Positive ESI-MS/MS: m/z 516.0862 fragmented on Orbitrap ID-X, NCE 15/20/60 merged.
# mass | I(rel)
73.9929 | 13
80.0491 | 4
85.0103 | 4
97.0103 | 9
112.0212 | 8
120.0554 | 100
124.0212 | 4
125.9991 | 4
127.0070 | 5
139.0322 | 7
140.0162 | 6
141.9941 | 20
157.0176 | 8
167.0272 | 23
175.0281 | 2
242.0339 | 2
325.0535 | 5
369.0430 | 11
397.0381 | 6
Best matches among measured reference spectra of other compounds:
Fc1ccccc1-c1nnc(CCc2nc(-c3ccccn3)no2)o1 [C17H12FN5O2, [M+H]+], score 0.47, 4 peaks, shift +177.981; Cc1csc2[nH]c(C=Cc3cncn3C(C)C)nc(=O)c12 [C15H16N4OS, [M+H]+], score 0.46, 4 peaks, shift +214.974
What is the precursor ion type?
[M]+
Determine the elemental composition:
C19H18N9O5S2+
Molecule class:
Organoheterocyclic compounds > Lactams > Beta lactams
Putative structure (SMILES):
CON=C(C(=O)NC1C(=O)N2C(C(=O)O)=C(C[n+]3ccn4ncccc43)CSC12)c1nsc(N)n1
Name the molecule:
Cefozopran
